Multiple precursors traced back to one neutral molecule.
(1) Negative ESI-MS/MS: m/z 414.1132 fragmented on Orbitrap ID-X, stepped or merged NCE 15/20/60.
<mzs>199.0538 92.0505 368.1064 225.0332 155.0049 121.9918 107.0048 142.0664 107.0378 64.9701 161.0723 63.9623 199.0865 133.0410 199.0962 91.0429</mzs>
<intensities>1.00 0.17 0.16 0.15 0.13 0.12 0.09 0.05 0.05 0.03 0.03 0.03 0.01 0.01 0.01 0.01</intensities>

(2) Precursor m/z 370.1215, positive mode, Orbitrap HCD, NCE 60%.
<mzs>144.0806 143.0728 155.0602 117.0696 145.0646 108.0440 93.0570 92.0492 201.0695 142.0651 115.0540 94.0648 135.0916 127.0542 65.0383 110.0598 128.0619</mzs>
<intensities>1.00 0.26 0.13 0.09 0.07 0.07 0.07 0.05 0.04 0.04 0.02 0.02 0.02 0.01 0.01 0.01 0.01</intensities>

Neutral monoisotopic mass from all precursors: 369.1150 from 414.1132 as [M+HCOO]-, 369.1142 from 370.1215 as [M+H]+.
Proposed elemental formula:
C19H19N3O3S
Which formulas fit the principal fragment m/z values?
from the [M+H]+ precursor, 155.0602 C10H7N2+; 144.0806 C10H10N+; 143.0728 C10H9N+; 93.0570 C6H7N+; 92.0492 C6H6N+
Inferred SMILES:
c1cccc2cccc(NC(=O)Nc3ccc(S(=O)(=O)NCC)cc3)c12
